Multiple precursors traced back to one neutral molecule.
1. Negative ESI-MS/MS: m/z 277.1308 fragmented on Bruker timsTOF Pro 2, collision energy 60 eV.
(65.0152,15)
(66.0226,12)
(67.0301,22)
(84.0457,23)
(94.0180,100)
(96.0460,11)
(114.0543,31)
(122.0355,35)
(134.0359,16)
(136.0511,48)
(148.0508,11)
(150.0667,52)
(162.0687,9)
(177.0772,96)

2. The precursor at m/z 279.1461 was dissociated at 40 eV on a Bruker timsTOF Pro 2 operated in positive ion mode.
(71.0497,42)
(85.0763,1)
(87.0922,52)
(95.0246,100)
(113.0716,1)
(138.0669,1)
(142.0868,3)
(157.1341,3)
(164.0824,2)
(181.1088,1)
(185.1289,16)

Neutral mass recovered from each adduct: 278.1381 from 277.1308 as [M-H]-, 278.1388 from 279.1461 as [M+H]+.
Question: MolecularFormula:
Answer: C13H18N4O3
Question: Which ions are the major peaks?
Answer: from the [M-H]- precursor, 177.0772 C8H9N4O-, 150.0667 C7H8N3O-, 136.0511 C6H6N3O-, 122.0355 C5H4N3O-, 94.0180 C4H2N2O-
Question: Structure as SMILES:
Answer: c1(C(=O)N2CCN(C(=O)C3CCCO3)CC2)cn[nH]c1
Question: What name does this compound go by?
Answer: 1-(oxolane-2-carbonyl)-4-(1H-pyrazole-4-carbonyl)piperazine
